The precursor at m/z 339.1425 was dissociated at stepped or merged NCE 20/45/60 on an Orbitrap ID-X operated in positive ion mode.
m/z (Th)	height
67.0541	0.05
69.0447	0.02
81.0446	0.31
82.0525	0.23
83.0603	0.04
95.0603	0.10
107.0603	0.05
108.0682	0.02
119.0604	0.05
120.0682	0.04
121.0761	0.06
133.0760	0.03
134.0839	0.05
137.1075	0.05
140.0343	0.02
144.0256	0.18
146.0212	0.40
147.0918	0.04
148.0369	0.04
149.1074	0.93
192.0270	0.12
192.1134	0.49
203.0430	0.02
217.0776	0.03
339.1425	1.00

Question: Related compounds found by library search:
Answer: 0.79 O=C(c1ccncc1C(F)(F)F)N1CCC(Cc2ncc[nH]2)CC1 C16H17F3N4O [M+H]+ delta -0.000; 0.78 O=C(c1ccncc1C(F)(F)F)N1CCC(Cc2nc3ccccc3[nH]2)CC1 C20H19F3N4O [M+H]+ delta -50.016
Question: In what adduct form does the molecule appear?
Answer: [M+H]+
Question: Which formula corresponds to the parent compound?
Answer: C16H17F3N4O
Question: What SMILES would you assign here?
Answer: O=C(c1ncccc1C(F)(F)F)N1CCC(Cc2ncc[nH]2)CC1
